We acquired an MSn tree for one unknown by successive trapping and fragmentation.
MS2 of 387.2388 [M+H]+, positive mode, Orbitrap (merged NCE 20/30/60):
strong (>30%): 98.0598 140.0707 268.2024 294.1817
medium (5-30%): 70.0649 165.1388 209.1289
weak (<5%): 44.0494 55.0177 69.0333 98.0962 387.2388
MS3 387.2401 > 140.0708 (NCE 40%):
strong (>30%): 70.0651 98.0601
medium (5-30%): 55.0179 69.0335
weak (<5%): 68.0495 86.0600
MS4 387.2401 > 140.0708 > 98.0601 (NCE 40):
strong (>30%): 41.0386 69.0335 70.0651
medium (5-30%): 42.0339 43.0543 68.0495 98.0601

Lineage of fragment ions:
C21H31N4O3+ -(C14H21N3O)-> C7H10NO2+ -(C2H2O)-> C5H8NO+
- What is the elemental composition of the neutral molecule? C21H30N4O3
- Structure, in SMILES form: c1(NC(=O)N2CCC(CN(C)C(=O)CCN3CCCC3=O)CC2)ccccc1
